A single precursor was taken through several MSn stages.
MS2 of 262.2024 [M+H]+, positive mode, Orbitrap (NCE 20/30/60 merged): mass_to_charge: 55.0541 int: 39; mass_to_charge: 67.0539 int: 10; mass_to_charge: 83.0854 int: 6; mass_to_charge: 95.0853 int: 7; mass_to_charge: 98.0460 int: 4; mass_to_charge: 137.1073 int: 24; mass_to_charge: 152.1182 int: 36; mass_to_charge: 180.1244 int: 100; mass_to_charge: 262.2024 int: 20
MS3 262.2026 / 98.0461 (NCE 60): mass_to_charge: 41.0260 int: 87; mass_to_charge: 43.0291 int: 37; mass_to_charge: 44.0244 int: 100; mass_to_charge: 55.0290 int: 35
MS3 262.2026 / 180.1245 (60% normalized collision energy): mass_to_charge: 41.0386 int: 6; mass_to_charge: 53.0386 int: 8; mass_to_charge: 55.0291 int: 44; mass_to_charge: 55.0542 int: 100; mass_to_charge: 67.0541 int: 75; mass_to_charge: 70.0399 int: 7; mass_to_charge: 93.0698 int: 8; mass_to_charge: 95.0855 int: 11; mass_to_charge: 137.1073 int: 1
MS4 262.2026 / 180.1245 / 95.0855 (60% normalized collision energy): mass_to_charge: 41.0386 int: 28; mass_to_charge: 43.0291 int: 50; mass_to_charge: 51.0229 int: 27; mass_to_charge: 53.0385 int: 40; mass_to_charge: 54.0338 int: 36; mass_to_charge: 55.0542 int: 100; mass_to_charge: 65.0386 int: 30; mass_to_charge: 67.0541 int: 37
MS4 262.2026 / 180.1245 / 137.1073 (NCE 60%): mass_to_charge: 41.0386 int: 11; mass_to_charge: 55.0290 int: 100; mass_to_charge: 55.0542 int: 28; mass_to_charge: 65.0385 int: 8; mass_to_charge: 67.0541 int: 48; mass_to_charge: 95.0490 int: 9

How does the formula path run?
C14H24N5+, minus C12H20 gives C2H4N5+
C14H24N5+, minus C6H10 gives C8H14N5+, minus CH3N5 gives C7H11+
C14H24N5+, minus C6H10 gives C8H14N5+, minus HN3 gives C8H13N2+
Q: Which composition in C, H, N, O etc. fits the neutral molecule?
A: C14H23N5
Q: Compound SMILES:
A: C1CCC(n2nnnc2N2CCC(C3CC3)C2)CC1
